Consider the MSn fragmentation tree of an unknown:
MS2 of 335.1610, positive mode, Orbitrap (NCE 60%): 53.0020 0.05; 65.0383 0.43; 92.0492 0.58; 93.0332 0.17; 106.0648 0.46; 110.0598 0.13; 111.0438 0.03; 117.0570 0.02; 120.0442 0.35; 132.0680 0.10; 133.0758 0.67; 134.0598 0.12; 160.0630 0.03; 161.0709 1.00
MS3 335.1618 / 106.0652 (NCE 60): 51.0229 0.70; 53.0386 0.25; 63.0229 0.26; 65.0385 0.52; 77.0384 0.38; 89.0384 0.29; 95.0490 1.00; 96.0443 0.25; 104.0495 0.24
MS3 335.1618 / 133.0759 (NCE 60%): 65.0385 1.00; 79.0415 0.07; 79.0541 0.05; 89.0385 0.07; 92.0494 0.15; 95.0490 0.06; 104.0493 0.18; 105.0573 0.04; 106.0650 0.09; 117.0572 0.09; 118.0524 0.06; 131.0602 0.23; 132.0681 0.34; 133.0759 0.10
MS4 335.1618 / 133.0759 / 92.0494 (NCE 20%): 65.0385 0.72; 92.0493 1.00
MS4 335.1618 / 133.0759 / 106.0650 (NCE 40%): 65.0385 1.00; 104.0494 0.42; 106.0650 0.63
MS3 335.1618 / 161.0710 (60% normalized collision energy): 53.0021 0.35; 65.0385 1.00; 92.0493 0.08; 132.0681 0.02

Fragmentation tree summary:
C18H19N6O+, minus C11H11N5O gives C7H8N+
C18H19N6O+, minus C10H10N4O gives C8H9N2+, minus C2H3N gives C6H6N+
C18H19N6O+, minus C10H10N4O gives C8H9N2+, minus CHN gives C7H8N+
C18H19N6O+, minus C9H10N4 gives C9H9N2O+
Q: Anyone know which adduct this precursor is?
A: [M+H]+
Q: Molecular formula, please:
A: C18H18N6O
Q: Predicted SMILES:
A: Cc1ncc(C(=O)Nc2ccc(Cn3cncn3)cc2)c(C2CC2)n1
